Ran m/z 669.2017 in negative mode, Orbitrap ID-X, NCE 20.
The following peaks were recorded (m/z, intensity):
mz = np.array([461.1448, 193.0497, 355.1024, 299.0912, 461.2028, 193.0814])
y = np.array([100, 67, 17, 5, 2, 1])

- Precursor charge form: [M+HCOO]-
- Monoisotopic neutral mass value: 624.2054
- What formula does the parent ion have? C30H37O17-
- Dominant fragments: 461.1448 C23H25O10-; 355.1024 C16H19O9-; 299.0912 C17H15O5-; 193.0497 C10H9O4-
- State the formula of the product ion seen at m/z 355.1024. C16H19O9-
- Product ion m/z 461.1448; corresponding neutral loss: C7H12O7
- Which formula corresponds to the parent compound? C29H36O15
- Double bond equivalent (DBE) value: 12
- Moieties: ester; alcohol; methoxy; glycoside; benzene ring
- Best-matching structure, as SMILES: COc1cc(C=CC(=O)OCc2ccc(OC3OC(CO)C(O)C(O)C3O)cc2)ccc1OC1OC(CO)C(O)C(O)C1O
- Compound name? Bletilloside A
